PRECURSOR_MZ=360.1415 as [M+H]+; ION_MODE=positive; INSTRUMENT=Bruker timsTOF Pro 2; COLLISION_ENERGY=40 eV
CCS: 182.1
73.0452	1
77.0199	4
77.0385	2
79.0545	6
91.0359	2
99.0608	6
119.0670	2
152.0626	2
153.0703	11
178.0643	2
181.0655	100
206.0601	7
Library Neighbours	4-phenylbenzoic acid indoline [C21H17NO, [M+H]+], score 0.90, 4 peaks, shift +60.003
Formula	C20H19F2NO3
Fragments	206.0601 C14H8NO+, 153.0703 C12H9+, 99.0608 C6H8F+, 79.0545 C6H7+, 77.0199 C3H3F2+
Smiles	CC1(C)C(CNC(=O)c2ccccc2-c2ccccc2C(=O)O)C1(F)F
